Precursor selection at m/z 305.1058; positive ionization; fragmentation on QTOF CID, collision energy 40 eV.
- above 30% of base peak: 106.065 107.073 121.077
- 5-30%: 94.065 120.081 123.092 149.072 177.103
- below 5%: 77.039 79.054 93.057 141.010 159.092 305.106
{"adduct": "[M+H]+", "formula": "C16H17ClN2O2", "smiles": "Cc1ccc(CNC(=O)CCOc2ccc(Cl)cc2)cn1", "name": "3-(4-chlorophenoxy)-N-[(6-methylpyridin-3-yl)methyl]propanamide"}
